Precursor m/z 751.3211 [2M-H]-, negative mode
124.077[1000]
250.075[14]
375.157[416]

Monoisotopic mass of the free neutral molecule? 376.1634. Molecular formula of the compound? C19H24N2O6. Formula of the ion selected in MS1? C38H47N4O12-. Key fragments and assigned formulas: 375.157 C19H23N2O6-; 124.077 C7H10NO-. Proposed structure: c1cc(OC)cc(OC)c1C(CC(=O)O)NC(=O)c1cc(C(C)(C)C)on1. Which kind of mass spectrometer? Bruker timsTOF Pro 2. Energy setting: 40 eV. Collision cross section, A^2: 270.2.
